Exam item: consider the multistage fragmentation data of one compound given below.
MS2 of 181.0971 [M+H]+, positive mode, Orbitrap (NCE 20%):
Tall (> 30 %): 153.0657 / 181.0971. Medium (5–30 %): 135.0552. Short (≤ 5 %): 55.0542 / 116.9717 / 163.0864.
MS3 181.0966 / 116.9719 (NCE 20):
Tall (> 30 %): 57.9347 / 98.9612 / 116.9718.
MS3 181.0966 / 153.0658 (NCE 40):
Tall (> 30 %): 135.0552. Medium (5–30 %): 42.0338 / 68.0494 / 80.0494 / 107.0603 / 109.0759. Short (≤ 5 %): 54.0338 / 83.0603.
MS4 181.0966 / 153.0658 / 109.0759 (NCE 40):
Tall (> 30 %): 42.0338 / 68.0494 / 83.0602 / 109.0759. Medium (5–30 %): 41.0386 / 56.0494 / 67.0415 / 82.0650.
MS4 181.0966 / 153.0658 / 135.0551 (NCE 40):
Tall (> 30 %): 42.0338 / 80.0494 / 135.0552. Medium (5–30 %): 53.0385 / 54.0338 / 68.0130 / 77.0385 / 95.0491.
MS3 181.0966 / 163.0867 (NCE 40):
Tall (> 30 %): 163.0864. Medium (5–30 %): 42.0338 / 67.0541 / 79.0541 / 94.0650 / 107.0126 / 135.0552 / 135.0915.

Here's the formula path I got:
C9H13N2O2+, minus C2H4 gives C7H9N2O2+, minus CO2 gives C6H9N2+
C9H13N2O2+, minus C2H4 gives C7H9N2O2+, minus H2O gives C7H7N2O+
C9H13N2O2+, minus H2O gives C9H11N2O+
Write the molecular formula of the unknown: C9H12N2O2. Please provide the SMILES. Cn1cc(C(=O)O)c(C2CCC2)n1.
